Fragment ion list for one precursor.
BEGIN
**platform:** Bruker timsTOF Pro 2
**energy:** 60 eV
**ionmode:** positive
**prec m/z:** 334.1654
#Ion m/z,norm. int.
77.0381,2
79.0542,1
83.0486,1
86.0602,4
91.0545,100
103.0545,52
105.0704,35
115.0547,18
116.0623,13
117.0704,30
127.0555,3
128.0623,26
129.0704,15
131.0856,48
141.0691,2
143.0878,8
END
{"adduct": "[M+H]+", "formula": "C18H23NO5", "rdbe": "8", "groups": "carboxylic acid, amide, benzene ring, morpholine", "smiles": "O=C(O)CC1CN(C(=O)C2(c3ccccc3)CCOCC2)CCO1"}
